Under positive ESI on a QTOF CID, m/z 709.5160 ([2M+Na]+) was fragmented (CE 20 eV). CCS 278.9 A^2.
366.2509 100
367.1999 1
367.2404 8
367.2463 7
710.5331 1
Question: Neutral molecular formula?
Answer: C21H33N3O
Question: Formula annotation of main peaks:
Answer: 366.2509 C21H33N3NaO+
